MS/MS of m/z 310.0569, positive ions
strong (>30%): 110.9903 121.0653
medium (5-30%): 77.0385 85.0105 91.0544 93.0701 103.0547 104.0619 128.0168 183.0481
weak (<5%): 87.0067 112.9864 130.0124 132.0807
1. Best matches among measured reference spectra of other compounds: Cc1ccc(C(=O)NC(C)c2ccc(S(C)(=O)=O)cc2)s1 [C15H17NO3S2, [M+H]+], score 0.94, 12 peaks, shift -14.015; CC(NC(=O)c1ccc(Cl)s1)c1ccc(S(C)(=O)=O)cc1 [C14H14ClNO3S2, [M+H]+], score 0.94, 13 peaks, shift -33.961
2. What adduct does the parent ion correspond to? [M+H]+
3. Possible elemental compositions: C14H15NO3S2 (+0.9 ppm), C10H11F3N3O3P (+2.0 ppm), C11H8FN5O5 (-4.3 ppm), C12H6F3N5O2 (+7.3 ppm); 61 CHNOPSFCl formulas within 10 ppm
4. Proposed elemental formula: C14H15NO3S2
5. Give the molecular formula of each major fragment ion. 128.0168 C5H6NOS+; 110.9903 C5H3OS+; 103.0547 C8H7+; 91.0544 C7H7+; 85.0105 C4H5S+
6. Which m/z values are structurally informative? 91.0544 = benzyl/tropylium; 77.0385 = phenyl
7. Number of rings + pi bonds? 8
8. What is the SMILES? CC(NC(=O)c1cccs1)c1ccc(S(C)(=O)=O)cc1
9. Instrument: Bruker timsTOF Pro 2
10. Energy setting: 40 eV
11. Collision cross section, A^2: 175.9
